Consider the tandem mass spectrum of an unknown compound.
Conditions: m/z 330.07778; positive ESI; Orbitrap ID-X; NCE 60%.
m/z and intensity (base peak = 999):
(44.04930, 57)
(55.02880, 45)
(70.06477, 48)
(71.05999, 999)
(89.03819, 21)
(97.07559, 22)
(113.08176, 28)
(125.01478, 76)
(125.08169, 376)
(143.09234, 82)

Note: [M+H]+ assumed; M = 330.07778 - 1.0073 = 329.0705 Da.
Of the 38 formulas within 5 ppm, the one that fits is C12H16ClN5O2S (-2.5 ppm, RDBE 7).
Diagnostic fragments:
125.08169 C5H9N4+, loss of C7H8ClNO2S
125.01478 C7H6Cl+, loss of C5H11N5O2S; chlorobenzyl
44.04930 C2H6N+, loss of C10H11ClN4O2S
The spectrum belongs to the C12H16ClN5O2S compound Cc1cc(S(=O)(=O)NCc2nc(N(C)C)n[nH]2)ccc1Cl.
